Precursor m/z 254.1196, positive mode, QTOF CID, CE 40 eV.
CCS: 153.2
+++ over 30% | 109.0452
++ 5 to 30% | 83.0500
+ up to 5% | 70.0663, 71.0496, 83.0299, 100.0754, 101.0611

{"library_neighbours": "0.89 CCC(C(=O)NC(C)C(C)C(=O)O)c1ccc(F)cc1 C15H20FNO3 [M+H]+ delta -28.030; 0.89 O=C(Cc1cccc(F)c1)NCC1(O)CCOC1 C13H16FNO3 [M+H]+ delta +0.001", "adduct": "[M+H]+", "neutral_mass": "253.1114", "formula": "C13H16FNO3", "groups": "amide; alcohol; benzene ring; aryl fluoride", "smiles": "O=C(Cc1cccc(F)c1)NC1(CO)CCOC1", "name": "2-(3-fluorophenyl)-N-[3-(hydroxymethyl)oxolan-3-yl]acetamide"}
